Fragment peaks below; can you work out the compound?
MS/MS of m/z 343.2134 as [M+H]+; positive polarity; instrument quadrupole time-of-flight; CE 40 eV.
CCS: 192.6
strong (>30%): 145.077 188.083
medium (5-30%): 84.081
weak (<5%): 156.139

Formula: C19H26N4O2
Smiles: Cn1c(CNC(=O)N2CCC(OCC3CC3)CC2)nc2ccccc21
